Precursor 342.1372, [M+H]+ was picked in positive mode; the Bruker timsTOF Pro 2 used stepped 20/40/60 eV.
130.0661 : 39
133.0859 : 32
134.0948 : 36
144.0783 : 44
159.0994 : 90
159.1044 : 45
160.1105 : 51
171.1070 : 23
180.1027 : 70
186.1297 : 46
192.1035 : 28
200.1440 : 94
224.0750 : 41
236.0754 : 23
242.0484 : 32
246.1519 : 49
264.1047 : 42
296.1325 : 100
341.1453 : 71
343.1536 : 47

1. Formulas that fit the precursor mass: C16H23NO5S (+0.7 ppm), C16H21ClFN3O2 (-2.1 ppm), C14H26ClFNO3P (-6.9 ppm); 53 CHNOPSFCl formulas within 10 ppm
2. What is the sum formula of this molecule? C16H23NO5S
3. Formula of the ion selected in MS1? C16H24NO5S+
4. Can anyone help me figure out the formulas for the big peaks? 296.1325 C15H22NO3S+; 264.1047 C14H18NO2S+; 224.0750 C11H14NO2S+; 180.1027 C10H14NO2+; 130.0661 C9H8N+
5. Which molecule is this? 2-{4-[(1-methoxycyclobutyl)methanesulfonamido]phenyl}-2-methylpropanoic acid
6. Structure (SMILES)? COC1(CS(=O)(=O)Nc2ccc(C(C)(C)C(=O)O)cc2)CCC1
